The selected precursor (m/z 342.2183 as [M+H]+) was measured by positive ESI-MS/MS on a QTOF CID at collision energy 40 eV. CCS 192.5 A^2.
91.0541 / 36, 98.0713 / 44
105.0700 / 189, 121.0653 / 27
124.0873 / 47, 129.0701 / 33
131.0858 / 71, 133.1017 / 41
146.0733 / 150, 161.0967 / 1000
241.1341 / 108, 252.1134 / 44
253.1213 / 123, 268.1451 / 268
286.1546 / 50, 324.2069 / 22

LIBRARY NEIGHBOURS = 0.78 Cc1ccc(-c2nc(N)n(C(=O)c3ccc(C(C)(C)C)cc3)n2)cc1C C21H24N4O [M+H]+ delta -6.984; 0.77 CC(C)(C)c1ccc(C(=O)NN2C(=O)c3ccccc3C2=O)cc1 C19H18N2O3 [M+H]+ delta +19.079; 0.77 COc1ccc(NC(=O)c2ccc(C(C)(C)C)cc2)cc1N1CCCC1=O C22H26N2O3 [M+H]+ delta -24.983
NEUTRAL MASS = 341.2103
CANDIDATE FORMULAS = C20H27N3O2 (+2.0 ppm), C10H28FN9OS (-3.3 ppm), C17H31ClF3N (+3.8 ppm); 30 CHNOPSFCl formulas within 10 ppm
FORMULA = C20H27N3O2
NAME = N-[1-(butan-2-yl)-5-methyl-1H-pyrazol-3-yl]-1-(3-methoxy-4-methylphenyl)cyclopropane-1-carboxamide
SMILES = CCC(C)n1nc(NC(=O)C2(c3ccc(C)c(OC)c3)CC2)cc1C
